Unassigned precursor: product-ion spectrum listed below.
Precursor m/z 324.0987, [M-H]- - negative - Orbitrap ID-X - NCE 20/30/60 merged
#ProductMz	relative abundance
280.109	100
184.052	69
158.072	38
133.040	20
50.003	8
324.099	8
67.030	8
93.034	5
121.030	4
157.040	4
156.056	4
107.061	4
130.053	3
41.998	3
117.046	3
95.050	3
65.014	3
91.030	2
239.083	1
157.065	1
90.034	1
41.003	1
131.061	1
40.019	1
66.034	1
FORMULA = C17H15N3O4
SMILES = Cc1ccc(CC(=O)Nc2cccc(-n3ccc(C(=O)O)n3)c2)o1
